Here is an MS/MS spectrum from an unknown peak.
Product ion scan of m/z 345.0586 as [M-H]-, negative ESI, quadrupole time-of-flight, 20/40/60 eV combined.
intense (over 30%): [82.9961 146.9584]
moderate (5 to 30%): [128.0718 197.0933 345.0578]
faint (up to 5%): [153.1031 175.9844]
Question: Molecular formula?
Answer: C13H18N2O5S2
Question: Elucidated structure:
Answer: CN(CC(=O)NC1(C(=O)O)CCCC1)S(=O)(=O)c1cccs1
